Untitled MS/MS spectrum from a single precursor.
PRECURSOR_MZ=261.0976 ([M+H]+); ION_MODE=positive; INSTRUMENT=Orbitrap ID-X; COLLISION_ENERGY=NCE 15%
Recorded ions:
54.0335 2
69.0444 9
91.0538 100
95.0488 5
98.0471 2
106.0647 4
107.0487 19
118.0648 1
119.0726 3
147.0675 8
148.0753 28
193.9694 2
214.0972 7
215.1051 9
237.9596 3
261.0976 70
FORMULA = C12H12N4O3
CLASS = Organic nitro compounds
NAME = Benznidazole
SMILES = c1ccccc1CNC(=O)Cn1ccnc1[N+](=O)[O-]
